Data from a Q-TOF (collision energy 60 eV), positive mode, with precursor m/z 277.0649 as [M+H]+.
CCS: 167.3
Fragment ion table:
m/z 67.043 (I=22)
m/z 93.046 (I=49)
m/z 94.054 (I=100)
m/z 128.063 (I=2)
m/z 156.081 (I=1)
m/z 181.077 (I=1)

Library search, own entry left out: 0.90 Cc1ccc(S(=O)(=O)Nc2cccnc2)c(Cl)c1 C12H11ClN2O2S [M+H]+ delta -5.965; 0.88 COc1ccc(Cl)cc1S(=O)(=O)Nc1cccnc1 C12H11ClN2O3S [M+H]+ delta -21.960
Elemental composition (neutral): C13H12N2O3S
In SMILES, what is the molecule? O=S(=O)(Nc1cccnc1)c1ccc2c(c1)COC2
